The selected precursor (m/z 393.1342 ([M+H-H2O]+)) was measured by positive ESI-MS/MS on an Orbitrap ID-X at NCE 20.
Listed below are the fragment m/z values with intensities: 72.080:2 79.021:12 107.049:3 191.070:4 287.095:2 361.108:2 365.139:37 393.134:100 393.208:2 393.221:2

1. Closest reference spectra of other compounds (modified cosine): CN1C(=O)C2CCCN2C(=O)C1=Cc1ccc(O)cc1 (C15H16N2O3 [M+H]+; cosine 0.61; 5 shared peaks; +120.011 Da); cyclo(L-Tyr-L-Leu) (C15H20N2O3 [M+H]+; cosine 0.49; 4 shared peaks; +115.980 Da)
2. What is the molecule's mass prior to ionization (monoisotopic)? 410.1366
3. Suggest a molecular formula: C23H22O7
4. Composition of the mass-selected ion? C23H21O6+
5. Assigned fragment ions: 365.139 C22H21O5+, 191.070 C11H11O3+
6. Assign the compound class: Isoflavonoids / Rotenoids
7. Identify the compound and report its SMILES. COc1cc2c(cc1OC)C1(O)C(=O)c3ccc4c(c3OC1CO2)C1C(O4)C1(C)C
8. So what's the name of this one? Sarcolobine
9. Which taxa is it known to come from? Sarcolobus globosus
